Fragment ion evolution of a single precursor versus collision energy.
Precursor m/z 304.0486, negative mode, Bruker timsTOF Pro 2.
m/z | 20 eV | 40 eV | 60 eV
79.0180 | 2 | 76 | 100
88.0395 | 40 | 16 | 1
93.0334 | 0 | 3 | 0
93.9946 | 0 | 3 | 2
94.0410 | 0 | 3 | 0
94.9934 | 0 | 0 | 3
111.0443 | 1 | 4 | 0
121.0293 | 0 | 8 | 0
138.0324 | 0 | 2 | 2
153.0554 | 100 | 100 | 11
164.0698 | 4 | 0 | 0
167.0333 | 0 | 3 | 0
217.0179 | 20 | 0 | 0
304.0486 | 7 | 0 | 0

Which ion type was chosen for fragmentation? [M-H]-
Molecular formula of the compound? C11H15NO7S
Write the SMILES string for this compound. O(C)C(=O)c1c(C)oc(C)c1S(=O)(=O)N(C)CC(=O)O
